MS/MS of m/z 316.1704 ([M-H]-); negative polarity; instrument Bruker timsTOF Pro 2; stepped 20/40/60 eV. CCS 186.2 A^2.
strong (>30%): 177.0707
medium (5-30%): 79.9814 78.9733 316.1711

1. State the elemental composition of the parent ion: C14H26N3O3S-
2. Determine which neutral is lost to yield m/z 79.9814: C14H24N2O
3. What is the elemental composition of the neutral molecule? C14H27N3O3S
4. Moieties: sulfonamide, urea, piperidine
5. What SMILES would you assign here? CC1CCC(CNC(=O)N2CCC(CS(N)(=O)=O)CC2)C1
